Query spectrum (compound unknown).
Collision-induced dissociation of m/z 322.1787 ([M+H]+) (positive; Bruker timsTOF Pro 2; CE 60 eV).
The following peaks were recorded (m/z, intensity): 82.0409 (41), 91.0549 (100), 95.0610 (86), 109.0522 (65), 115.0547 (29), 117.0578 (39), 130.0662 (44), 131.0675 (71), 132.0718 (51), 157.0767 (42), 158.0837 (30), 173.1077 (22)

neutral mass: 321.1702
formula: C17H19N7
smiles: c1(C2=CC3CCC(C2)N3c2cc3nncn3c(C)n2)ccnn1C
name: 3-(1-methyl-1H-pyrazol-5-yl)-8-{5-methyl-[1,2,4]triazolo[4,3-c]pyrimidin-7-yl}-8-azabicyclo[3.2.1]oct-2-ene
